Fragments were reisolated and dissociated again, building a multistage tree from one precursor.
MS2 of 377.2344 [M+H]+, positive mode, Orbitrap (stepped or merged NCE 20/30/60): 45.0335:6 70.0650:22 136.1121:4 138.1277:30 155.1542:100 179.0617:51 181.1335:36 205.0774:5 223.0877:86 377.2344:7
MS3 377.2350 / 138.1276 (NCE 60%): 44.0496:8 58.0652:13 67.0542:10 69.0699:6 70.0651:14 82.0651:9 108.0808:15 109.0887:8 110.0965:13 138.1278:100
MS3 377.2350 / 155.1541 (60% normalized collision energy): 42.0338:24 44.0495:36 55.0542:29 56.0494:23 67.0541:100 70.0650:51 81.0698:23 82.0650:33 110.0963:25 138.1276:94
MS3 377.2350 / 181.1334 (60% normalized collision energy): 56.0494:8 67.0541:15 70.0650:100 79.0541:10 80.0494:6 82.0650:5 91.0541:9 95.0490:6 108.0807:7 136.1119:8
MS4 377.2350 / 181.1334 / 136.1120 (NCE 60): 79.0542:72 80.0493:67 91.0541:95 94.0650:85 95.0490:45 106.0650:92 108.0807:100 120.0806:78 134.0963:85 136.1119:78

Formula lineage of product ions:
C20H30FN4O2+, minus C11H14FN3O2 gives C9H16N+
C20H30FN4O2+, minus C11H11FN2O2 gives C9H19N2+
C20H30FN4O2+, minus C10H13FN2O gives C10H17N2O+, minus CH3NO gives C9H14N+
{"formula": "C20H29FN4O2", "smiles": "O=C(Nc1cc(F)cc(N2CCOCC2)c1)N1CCC(C2CCCN2)CC1"}
